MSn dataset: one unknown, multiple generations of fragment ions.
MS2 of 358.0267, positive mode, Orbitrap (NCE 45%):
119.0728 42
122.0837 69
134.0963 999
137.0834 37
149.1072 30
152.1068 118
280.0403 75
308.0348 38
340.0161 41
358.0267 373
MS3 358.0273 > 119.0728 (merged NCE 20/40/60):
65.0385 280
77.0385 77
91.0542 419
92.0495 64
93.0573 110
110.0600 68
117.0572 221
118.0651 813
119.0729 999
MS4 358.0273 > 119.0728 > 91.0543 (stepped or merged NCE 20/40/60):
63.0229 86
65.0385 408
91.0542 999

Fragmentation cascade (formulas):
C15H15Cl3N3O+ -(C7H6Cl3N2O)-> C8H9N+ -(CH2N)-> C7H7+
1. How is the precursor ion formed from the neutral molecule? [M+H]+
2. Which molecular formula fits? C15H14Cl3N3O
3. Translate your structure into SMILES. C(=O)(Nc1c(C)ccnc1C(C)C)c1cc(Cl)c(Cl)nc1Cl
